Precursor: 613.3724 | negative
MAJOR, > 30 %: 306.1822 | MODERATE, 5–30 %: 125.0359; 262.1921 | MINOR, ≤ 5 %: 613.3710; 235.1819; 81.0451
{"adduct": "[2M-H]-", "formula": "C16H25N3O3", "smiles": "CC(C)CCC1CCCC1NC(=O)c1cc(C(=O)O)nn1C", "name": "1-methyl-5-{[2-(3-methylbutyl)cyclopentyl]carbamoyl}-1H-pyrazole-3-carboxylic acid", "instrument": "Bruker timsTOF Pro 2", "collision_energy": "20/40/60 eV combined", "ccs": "247.8"}
